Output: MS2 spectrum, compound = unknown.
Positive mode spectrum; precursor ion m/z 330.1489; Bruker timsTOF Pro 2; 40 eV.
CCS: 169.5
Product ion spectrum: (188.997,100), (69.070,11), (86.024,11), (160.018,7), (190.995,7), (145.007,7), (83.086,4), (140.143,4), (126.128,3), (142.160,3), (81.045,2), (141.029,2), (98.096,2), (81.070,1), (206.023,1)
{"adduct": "[M+H]+", "formula": "C14H23N3O4S", "smiles": "CC1(C)CCC(C)(C)N(S(=O)(=O)c2cnn(CC(=O)O)c2)C1"}
